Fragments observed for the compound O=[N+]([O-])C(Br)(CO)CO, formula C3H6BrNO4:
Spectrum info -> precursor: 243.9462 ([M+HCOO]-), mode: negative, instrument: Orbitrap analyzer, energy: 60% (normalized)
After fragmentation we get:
+++ [>30%] at m/z 44.9977; 78.9182.
++ [5-30%] at m/z 41.9980; 45.9929; 88.0033.
